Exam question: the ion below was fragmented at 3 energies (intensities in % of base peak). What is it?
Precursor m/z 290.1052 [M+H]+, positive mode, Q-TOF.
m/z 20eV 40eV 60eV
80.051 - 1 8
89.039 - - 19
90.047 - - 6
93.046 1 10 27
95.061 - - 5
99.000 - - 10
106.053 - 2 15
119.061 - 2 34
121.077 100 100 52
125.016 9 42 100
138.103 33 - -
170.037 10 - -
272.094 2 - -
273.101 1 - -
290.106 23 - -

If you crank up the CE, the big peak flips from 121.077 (C7H9N2+) to 125.016 (C7H6Cl+).
fragments: 138.103 C7H12N3+; 125.016 C7H6Cl+; 121.077 C7H9N2+; 119.061 C7H7N2+; 106.053 C6H6N2+; 93.046 C5H5N2+; 89.039 C7H5+
formula: C15H16ClN3O
smiles: Cc1nccnc1C(C)NC(=O)Cc1ccc(Cl)cc1
